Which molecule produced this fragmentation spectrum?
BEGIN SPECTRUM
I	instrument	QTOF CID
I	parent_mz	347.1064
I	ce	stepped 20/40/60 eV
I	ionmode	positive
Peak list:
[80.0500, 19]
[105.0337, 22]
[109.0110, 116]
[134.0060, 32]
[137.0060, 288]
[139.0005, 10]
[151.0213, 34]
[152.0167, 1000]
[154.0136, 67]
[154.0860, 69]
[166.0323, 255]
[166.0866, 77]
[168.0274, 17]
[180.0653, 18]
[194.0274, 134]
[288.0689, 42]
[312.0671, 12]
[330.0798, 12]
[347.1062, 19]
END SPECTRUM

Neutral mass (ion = [M+H]+): 347.1064 - 1.0073 = 346.0991 Da.
formula_candidates=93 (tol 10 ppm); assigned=C17H18N2O4S; error=+1.1 ppm; rdbe=10
Consistent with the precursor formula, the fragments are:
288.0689 C15H14NO3S+, loss of C2H5NO
194.0274 C9H8NO2S+, loss of C8H11NO2
166.0323 C8H8NOS+, loss of C9H11NO3
154.0860 C8H12NO2+, loss of C9H7NO2S
152.0167 C7H6NOS+, loss of C10H13NO3
137.0060 C7H5OS+, loss of C10H14N2O3
109.0110 C6H5S+, loss of C11H14N2O4
Possible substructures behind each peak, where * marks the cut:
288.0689 *Sc1ccccc1C(=O)Nc1cc(OC)cc(OC)c1
194.0274 *C(=O)c1ccccc1SCC(N)=O
166.0323 *c1ccccc1SCC(N)=O
154.0860 *Nc1cc(OC)cc(OC)c1
Confirmed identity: 2-[(carbamoylmethyl)sulfanyl]-N-(3,5-dimethoxyphenyl)benzamide, C17H18N2O4S, COc1cc(NC(=O)c2ccccc2SCC(N)=O)cc(OC)c1
